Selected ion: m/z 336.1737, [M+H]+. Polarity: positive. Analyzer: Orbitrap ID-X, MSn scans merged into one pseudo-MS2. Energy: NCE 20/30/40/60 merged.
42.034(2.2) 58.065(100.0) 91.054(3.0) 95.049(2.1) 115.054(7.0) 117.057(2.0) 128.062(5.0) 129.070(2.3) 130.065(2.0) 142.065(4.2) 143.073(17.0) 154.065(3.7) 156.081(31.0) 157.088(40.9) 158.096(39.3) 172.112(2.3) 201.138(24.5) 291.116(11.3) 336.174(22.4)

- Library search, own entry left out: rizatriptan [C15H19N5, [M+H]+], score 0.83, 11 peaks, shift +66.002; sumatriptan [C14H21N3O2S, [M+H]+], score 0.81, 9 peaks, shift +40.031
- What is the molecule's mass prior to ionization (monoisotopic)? 335.1667
- Formula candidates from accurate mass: C15H27FNO4P (+0.7 ppm), C17H25N3O2S (-1.0 ppm), C14H26FN3O3S (-4.4 ppm); 16 CHNOPSFCl formulas within 5 ppm
- Identify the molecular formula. C17H25N3O2S
- Product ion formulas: 158.096 C11H12N+; 157.088 C11H11N+; 58.065 C3H8N+
- Identify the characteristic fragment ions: 91.054 = benzyl/tropylium; 58.065 = dimethyliminium
- Compound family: Organoheterocyclic compounds > Indoles and derivatives > Tryptamines and derivatives
- Structural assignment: C(c1ccc2[nH]cc(CCN(C)C)c2c1)S(=O)(=O)N1CCCC1
- Name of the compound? Almotriptan
